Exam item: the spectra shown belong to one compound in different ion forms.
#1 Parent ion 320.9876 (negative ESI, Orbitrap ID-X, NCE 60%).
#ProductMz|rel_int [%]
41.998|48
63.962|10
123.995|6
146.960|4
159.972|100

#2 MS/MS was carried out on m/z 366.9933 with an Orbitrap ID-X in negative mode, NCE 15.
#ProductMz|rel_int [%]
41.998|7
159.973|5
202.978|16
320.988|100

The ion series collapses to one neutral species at 321.9949 from 320.9876 as [M-H]-, 321.9951 from 366.9933 as [M+HCOO]-.
{"formula": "C11H12Cl2N2O3S", "fragments": "from the [M+HCOO]- precursor, 320.988 C11H11Cl2N2O3S-, 202.978 C7H5Cl2N2O-, 159.973 C6H4Cl2N-, 41.998 CNO-", "smiles": "O=C(Nc1ccc(Cl)c(Cl)c1)NC1CCS(=O)(=O)C1"}
